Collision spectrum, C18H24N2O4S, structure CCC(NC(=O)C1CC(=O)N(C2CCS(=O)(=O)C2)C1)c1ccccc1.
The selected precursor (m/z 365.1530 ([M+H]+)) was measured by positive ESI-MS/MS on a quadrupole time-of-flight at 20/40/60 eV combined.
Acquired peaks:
data <- data.frame(MZ = c(365.1532, 249.0724, 247.0754, 230.0489, 148.0433, 119.0858, 91.0546),
  RelativeIntensity = c(42, 32, 471, 32, 141, 307, 1000))
CCS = 185.4
